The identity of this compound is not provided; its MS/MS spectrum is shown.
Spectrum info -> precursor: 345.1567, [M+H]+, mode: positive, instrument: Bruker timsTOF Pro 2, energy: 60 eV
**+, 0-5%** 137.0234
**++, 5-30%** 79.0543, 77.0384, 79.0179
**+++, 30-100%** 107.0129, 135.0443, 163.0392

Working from [M+H]+: M = 345.1567 - 1.0073 = 344.1494 Da.
10 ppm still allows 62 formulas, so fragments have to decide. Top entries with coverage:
C14H21FN4O5 -0.5 ppm, 100%
C10H20N10O2S +0.8 ppm, 100%
C15H25N2O5P -2.0 ppm, 100%
C17H20N4O4 +2.8 ppm, 100%
C12H21ClN8O2 +5.3 ppm, 100%
Fragment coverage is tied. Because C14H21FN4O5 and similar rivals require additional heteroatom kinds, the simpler C17H20N4O4 is chosen (+2.8 ppm; RDBE 10).
With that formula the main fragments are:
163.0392 C9H7O3+, loss of C8H14N4O
135.0443 C8H7O2+, loss of C9H14N4O2
107.0129 C6H3O2+, loss of C11H18N4O2
79.0543 C6H7+, loss of C11H14N4O4
77.0384 C6H5+, loss of C11H16N4O4; phenyl
Fragment-to-structure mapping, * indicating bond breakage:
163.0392 *C(=O)c1ccc2c(c1)OCCO2
135.0443 *c1ccc2c(c1)OCCO2
Compound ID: 4-[(3S,4S)-1-(2,3-dihydro-1,4-benzodioxine-6-carbonyl)-4-methoxypyrrolidin-3-yl]-1-methyl-1H-1,2,3-triazole; molecular formula C17H20N4O4; SMILES COC1CN(C(=O)c2ccc3c(c2)OCCO3)CC1c1cn(C)nn1
